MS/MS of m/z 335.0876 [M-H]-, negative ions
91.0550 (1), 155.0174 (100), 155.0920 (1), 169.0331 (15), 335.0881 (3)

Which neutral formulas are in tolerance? C16H17FN2O3S (+1.4 ppm), C16H17F5S (-6.7 ppm), C8H16ClF3N6O3 (+7.2 ppm), C13H13FN6O4 (-10.0 ppm); 93 CHNOPSFCl formulas within 10 ppm. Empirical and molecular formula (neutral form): C16H17FN2O3S. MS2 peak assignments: 169.0331 C8H9O2S-; 155.0174 C7H7O2S-. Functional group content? amide; sulfone; benzene ring; pyridine; aryl fluoride. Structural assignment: Cc1ccc(S(=O)(=O)CC(C)NC(=O)c2ccncc2F)cc1. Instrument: Bruker timsTOF Pro 2. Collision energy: 20 eV. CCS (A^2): 170.2.
